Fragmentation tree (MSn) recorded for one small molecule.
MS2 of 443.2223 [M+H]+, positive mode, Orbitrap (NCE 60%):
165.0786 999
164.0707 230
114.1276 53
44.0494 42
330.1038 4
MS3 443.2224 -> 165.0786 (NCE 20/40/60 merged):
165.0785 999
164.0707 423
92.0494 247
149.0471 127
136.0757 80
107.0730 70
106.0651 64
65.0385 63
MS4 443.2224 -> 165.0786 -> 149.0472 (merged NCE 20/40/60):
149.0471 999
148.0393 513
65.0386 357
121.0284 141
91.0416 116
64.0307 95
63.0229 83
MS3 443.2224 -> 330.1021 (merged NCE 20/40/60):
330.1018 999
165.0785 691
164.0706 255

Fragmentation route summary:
C22H31N6O2S+ -(C13H20N5S)-> C9H11NO2+ -(CH4)-> C8H7NO2+
C22H31N6O2S+ -(C7H15N)-> C15H16N5O2S+
FORMULA	C22H30N6O2S
CLASS	Aryl thioethers
SMILES	c12nc(Sc3cc4c(cc3N(C)C)OCO4)n(CCNCC(C)(C)C)c1ccnc2N
